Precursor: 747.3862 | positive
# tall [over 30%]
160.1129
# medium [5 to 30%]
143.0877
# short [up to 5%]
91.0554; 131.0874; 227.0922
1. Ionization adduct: [2M+H]+
2. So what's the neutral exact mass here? 373.1903
3. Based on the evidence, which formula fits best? C22H23N5O
4. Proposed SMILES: Cc1ccc2c(c1)c(=O)n(C)c1nnc(CN3CCCC3c3ccccc3)n21
5. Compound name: 4,7-dimethyl-1-[(2-phenylpyrrolidin-1-yl)methyl]-4H,5H-[1,2,4]triazolo[4,3-a]quinazolin-5-one
6. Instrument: Bruker timsTOF Pro 2
7. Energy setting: 60 eV
8. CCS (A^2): 268.5
